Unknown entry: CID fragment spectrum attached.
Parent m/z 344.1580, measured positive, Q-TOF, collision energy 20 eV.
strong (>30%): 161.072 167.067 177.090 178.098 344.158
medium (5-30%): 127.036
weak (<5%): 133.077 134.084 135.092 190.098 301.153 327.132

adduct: [M+H]+
formula: C19H19F2N3O
groups: aniline nitrogen; urea; benzene ring; aryl fluoride
smiles: NC(=O)N1CCc2ccc(NC3CC(c4cc(F)cc(F)c4)C3)cc21
name: 6-{[3-(3,5-difluorophenyl)cyclobutyl]amino}-2,3-dihydro-1H-indole-1-carboxamide
